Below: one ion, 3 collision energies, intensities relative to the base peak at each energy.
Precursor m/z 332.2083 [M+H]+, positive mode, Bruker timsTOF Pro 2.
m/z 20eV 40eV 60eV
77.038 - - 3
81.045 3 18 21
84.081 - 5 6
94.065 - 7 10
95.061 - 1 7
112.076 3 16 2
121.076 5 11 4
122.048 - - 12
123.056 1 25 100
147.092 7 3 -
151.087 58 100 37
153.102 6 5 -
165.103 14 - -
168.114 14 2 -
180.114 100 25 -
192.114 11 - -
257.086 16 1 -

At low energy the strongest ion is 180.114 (C9H14N3O+), but at high energy 123.056 (C6H7N2O+) outgrows it.
Q: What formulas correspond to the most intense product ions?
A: 192.114 C10H14N3O+; 180.114 C9H14N3O+; 168.114 C8H14N3O+; 165.103 C9H13N2O+; 151.087 C8H11N2O+; 123.056 C6H7N2O+; 121.076 C7H9N2+; 112.076 C6H10NO+
Q: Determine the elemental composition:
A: C17H25N5O2
Q: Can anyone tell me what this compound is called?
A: 1-ethyl-3,5-dimethyl-N-{[(2R,3S)-2-(1H-pyrazol-4-yl)oxan-3-yl]methyl}-1H-pyrazole-4-carboxamide
Q: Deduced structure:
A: O1CCCC(CNC(=O)c2c(C)nn(CC)c2C)C1c1cn[nH]c1
